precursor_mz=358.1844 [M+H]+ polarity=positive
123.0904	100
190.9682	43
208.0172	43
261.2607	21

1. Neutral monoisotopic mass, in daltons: 357.1776
2. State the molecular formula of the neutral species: C16H22F3N5O
3. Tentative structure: O=C(c1cnnn1C1CCNCC1)N1CC2CCCC2(C(F)(F)F)C1
4. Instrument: Bruker timsTOF Pro 2
5. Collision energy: 40 eV
6. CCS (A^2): 208.1
